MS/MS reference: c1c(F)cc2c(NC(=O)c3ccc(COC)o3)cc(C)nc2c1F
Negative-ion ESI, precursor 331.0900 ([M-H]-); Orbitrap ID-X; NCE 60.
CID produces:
(41.0027,6)
(41.9980,21) (CNO-)
(51.0234,20) (C4H3-)
(79.0182,12) (C5H3O-)
(111.0445,100) (C6H7O2-)
(193.0576,46) (C10H7F2N2-)
(199.0307,24)
(219.0369,33)
